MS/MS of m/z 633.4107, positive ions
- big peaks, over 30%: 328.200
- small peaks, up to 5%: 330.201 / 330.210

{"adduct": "[2M+Na]+", "formula": "C17H27N3O2", "fragments": "328.200 C17H27N3NaO2+", "instrument": "Bruker timsTOF Pro 2", "collision_energy": "60 eV", "ccs": "287.0"}
